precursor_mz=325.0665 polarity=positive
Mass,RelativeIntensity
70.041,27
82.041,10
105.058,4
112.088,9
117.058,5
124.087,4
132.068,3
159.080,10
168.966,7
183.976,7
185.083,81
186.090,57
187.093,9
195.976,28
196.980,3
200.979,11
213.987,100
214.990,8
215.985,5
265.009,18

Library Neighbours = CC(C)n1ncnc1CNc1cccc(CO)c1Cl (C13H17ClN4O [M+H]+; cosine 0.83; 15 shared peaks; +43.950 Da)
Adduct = [M+H]+
Formula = C13H17BrN4O
Fragments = 213.987 C8H9BrNO+, 195.976 C8H7BrN+, 185.083 C10H9N4+
Smiles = CC(C)n1ncnc1CNc1ccc(Br)c(CO)c1
Instrument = Bruker timsTOF Pro 2
Collision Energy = 40 eV
Ccs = 166.5
